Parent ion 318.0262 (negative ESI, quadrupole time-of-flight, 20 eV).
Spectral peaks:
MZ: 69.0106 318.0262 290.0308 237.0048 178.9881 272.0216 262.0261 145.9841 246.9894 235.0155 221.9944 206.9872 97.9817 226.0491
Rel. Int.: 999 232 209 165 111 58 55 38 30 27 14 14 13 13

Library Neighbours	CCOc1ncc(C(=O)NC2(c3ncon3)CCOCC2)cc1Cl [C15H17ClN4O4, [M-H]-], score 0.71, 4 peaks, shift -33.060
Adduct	[M-H]-
Formula	C12H9ClF3N3O2
Precursor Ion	C12H8ClF3N3O2-
Groups	amide, benzene ring, trifluoromethyl, aryl chloride
Smiles	CC(NC(=O)c1cc(Cl)cc(C(F)(F)F)c1)c1ncon1
